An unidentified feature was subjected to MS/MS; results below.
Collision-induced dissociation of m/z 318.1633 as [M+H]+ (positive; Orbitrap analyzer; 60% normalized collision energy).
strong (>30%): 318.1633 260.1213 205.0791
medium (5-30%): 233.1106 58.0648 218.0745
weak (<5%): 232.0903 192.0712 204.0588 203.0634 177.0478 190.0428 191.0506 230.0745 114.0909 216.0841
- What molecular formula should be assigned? C17H23N3OS
- Identify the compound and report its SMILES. CC1CN(c2ncnc3sc4c(c23)CCCCC4)CC(C)O1
